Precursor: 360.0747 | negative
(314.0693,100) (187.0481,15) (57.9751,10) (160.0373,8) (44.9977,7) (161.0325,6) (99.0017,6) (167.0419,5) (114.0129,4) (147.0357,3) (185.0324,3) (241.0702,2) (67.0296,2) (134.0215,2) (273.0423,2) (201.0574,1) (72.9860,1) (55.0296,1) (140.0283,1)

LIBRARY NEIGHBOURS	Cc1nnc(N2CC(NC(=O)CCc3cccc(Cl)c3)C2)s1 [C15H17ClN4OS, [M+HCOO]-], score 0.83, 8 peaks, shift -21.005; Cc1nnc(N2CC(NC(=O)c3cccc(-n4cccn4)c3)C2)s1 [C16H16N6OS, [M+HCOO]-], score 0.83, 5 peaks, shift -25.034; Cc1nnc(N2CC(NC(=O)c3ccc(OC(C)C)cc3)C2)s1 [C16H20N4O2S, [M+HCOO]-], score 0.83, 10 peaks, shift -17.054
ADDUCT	[M+HCOO]-
CANDIDATE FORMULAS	C12H12F3N5S (-0.2 ppm), C9H19ClFN5S2 (+3.3 ppm), C17H17NOS2 (+4.3 ppm); 29 CHNOPSFCl formulas within 5 ppm
FORMULA	C12H12F3N5S
PRECURSOR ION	C13H13F3N5O2S-
FRAGMENTS	314.0693 C12H11F3N5S-; 187.0481 C8H6F3N2-; 160.0373 C7H5F3N-
SMILES	Cc1nnc(N2CC(Nc3ccc(C(F)(F)F)cn3)C2)s1
INSTRUMENT	Orbitrap ID-X
COLLISION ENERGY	stepped or merged NCE 15/20/60
